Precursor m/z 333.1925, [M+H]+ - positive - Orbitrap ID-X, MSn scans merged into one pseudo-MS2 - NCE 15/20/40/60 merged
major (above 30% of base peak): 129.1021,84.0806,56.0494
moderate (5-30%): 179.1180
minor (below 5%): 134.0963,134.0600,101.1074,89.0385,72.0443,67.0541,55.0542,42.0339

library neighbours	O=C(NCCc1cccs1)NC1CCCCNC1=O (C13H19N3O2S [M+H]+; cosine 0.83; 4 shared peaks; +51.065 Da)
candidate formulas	C9H26ClFN8O2 (+0.3 ppm), C17H24N4O3 (+1.2 ppm), C15H26F2N4S (+1.8 ppm), C16H29ClN2O3 (-4.4 ppm); 13 CHNOPSFCl formulas within 5 ppm
formula	C17H24N4O3
fragments	129.1021 C6H13N2O+, 84.0806 C5H10N+, 56.0494 C3H6N+
name	N,N-dimethyl-4-({[(2-oxoazepan-3-yl)carbamoyl]amino}methyl)benzamide
smiles	CN(C)C(=O)c1ccc(CNC(=O)NC2CCCCNC2=O)cc1
